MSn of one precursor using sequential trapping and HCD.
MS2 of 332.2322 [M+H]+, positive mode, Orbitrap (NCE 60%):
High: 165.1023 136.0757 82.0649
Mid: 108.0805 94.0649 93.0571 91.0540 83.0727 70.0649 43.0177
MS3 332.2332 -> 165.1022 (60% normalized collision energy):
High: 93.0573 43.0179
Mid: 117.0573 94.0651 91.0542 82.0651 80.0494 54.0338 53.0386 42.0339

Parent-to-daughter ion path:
C19H30N3O2+ -(C10H17NO)-> C9H13N2O+
Formula	C19H29N3O2
Smiles	Cc1cc(C2CCCN2CC(=O)N2CCCC3CCCCC32)no1
